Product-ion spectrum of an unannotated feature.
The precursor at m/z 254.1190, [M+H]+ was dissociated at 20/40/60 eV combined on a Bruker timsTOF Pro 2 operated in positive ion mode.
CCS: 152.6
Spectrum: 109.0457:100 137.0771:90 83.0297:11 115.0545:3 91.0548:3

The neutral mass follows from [M+H]+ as 254.1190 - 1.0073 = 253.1117 Da.
Taking C13H16FNO3 from the 15 candidates at 10 ppm (+1.2 ppm error, RDBE 6).
Proposed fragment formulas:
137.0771 C9H10F+, loss of C4H7NO3
115.0545 C9H7+, loss of C4H10FNO3
109.0457 C7H6F+, loss of C6H11NO3; fluorobenzyl
Portions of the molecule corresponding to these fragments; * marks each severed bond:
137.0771 *C(C)(C)c1ccccc1F
115.0545 *c1ccccc1C(*)(C)C
The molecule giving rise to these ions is CC(NC(=O)C(C)(C)c1ccccc1F)C(=O)O (C13H16FNO3).
